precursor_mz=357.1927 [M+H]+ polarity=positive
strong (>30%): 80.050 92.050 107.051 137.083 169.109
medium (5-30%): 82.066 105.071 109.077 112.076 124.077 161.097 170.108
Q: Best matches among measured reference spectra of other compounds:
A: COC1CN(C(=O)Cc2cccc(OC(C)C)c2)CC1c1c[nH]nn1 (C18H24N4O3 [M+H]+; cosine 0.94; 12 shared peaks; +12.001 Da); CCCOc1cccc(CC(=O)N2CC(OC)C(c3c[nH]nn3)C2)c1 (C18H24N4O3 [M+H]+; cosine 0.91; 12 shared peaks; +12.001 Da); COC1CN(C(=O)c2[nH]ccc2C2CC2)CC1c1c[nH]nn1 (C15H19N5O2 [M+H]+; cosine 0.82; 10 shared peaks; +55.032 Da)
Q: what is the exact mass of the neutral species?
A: 356.1848
Q: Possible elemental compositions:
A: C12H24N10OS (-0.3 ppm), C19H24N4O3 (+1.6 ppm), C17H26F2N4S (+2.2 ppm), C19H27ClF2N2 (+6.6 ppm), C13H29ClN4O5 (+7.8 ppm); 52 CHNOPSFCl formulas within 10 ppm
Q: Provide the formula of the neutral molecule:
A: C19H24N4O3
Q: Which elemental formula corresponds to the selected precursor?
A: C19H25N4O3+
Q: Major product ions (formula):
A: 169.109 C7H13N4O+; 137.083 C6H9N4+; 107.051 C7H7O+
Q: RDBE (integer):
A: 10
Q: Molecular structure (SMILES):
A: c1c(CC(=O)N2CC(OC)C(c3c[nH]nn3)C2)cccc1OCC=CC
Q: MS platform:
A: Bruker timsTOF Pro 2
Q: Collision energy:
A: 40 eV
Q: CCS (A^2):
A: 192.8
